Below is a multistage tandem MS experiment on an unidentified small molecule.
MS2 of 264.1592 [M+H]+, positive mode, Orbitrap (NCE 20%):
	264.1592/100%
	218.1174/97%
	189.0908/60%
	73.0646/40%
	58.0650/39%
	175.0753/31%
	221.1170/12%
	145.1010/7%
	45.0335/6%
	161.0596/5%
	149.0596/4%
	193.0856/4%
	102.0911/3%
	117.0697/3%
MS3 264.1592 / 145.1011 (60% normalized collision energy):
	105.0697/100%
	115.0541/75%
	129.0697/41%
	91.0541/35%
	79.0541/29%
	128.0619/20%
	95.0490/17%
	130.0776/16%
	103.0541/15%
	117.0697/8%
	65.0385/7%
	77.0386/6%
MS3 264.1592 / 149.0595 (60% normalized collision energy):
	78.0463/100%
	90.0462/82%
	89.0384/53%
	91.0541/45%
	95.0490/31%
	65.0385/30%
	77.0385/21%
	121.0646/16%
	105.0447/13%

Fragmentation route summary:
C15H22NO3+, minus C4H9NO3 gives C11H13+
C15H22NO3+, minus C6H13NO gives C9H9O2+
State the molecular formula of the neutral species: C15H21NO3. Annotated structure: CCOC1CCNC(c2ccc(C(=O)OC)cc2)C1.
